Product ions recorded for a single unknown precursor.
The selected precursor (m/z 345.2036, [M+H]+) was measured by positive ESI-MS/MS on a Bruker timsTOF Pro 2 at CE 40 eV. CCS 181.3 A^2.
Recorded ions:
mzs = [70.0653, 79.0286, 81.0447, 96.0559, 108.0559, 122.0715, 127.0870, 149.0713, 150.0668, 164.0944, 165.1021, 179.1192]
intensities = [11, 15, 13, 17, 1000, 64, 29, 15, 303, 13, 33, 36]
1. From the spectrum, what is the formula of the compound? C17H24N6O2
2. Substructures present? amide; methoxy; aniline nitrogen; pyrrolidine; pyrazole; pyrimidine
3. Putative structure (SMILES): COc1c(C2CCCN2C(=O)CCNc2ncccn2)c(C)nn1C
4. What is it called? 1-[2-(5-methoxy-1,3-dimethyl-1H-pyrazol-4-yl)pyrrolidin-1-yl]-3-[(pyrimidin-2-yl)amino]propan-1-one
